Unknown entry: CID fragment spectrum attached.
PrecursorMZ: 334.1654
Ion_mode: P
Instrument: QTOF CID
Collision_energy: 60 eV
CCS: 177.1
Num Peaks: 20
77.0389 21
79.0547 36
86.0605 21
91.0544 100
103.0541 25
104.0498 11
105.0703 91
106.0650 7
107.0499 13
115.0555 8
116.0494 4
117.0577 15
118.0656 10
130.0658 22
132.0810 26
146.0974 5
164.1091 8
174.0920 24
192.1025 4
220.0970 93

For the [M+H]+ case the neutral comes to 334.1654 - 1.0073 = 333.1581 Da.
Formula: C18H23NO5, +1.5 ppm, RDBE 8 (one of 37 candidates at 10 ppm).
Given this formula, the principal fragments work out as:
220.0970 C12H14NO3+, loss of C6H10O2
174.0920 C11H12NO+, loss of C7H12O4
132.0810 C9H10N+, loss of C9H14O5
105.0703 C8H9+, loss of C10H15NO5
103.0541 C8H7+, loss of C10H17NO5
91.0544 C7H7+, loss of C11H17NO5; benzyl/tropylium
79.0547 C6H7+, loss of C12H17NO5
Structural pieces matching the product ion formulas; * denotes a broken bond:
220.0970 *OC(C(=O)N1CCOC(*)C1)c1ccccc1
91.0544 *C(*)c1ccccc1
79.0547 *c1ccccc1
Final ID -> O=C(O)C1CN(C(=O)C(OC2CCCC2)c2ccccc2)CCO1 | C18H23NO5
